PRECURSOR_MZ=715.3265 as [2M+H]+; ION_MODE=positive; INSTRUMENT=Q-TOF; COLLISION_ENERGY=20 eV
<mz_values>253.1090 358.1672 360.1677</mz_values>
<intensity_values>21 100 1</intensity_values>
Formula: C21H19N5O
Fragments: 358.1672 C21H20N5O+; 253.1090 C14H13N4O+
Groups: amide, benzene ring, pyridine, pyrazole, pyrimidine
Smiles: CN(CCc1ccncc1)C(=O)c1cnn2c(-c3ccccc3)ccnc12
